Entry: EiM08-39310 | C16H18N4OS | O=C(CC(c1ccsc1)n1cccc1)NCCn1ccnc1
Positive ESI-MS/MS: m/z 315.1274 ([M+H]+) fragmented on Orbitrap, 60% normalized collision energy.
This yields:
69.045:6[C3H5N2+] 118.065:2 135.026:6 136.022:4[C7H6NS+] 137.006:9[C7H5OS+] 162.037:100[C9H8NS+] 180.048:10[C9H10NOS+]
